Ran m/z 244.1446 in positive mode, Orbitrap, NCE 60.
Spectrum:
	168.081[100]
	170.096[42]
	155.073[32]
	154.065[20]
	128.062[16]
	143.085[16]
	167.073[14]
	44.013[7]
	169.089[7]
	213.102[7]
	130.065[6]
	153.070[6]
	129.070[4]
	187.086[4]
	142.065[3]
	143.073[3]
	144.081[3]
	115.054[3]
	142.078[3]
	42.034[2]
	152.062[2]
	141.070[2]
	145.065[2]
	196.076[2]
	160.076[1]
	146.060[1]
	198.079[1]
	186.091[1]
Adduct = [M+H]+
Formula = C14H17N3O
Diagnostic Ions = 130.065 = indolylmethyl (quinolinium)
Class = Organoheterocyclic compounds > Indoles and derivatives > Carbazoles
Smiles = CNC1CCc2[nH]c3ccc(C(N)=O)cc3c2C1
Name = Frovatriptan
